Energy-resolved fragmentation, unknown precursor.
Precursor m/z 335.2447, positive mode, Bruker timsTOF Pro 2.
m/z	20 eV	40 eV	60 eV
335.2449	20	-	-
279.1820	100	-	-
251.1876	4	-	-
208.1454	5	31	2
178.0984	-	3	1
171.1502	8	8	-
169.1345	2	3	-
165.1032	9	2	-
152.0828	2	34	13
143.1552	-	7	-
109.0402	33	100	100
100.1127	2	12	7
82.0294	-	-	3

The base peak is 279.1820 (C14H23N4O2+) when the collision energy is low and 109.0402 (C5H5N2O+) when it is high.
ADDUCT: [M+H]+
FORMULA: C18H30N4O2
NAME: 4-(1-tert-butyl-3-methyl-1H-pyrazole-4-carbonyl)-3-methyl-1-(2-methylpropyl)piperazin-2-one
SMILES: Cc1nn(C(C)(C)C)cc1C(=O)N1CCN(CC(C)C)C(=O)C1C
